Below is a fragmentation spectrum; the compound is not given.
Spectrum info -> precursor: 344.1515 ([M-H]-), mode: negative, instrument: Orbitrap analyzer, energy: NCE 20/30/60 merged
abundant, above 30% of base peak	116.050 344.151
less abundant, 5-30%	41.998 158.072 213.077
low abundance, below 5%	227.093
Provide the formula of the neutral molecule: C20H19N5O. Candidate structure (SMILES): c1cn(CC(=O)NCc2ccc(-c3ccnn3C)nc2)c2ccccc12.
